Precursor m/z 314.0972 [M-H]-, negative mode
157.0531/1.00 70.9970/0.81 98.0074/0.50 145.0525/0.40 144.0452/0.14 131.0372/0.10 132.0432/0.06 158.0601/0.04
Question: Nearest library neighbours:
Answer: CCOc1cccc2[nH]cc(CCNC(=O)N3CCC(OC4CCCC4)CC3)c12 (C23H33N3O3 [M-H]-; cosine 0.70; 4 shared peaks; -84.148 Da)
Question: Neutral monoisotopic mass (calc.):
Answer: 315.1041
Question: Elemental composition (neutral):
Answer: C16H17N3O2S
Question: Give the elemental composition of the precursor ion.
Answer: C16H16N3O2S-
Question: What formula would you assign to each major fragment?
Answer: 157.0531 C10H7NO-, 145.0525 C9H7NO-, 144.0452 C9H6NO-, 131.0372 C8H5NO-, 98.0074 C4H4NS-
Question: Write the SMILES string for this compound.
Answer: COc1cccc2[nH]cc(CCNC(=O)c3scnc3C)c12
Question: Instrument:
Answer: Bruker timsTOF Pro 2
Question: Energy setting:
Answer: 40 eV
Question: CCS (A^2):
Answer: 171.6
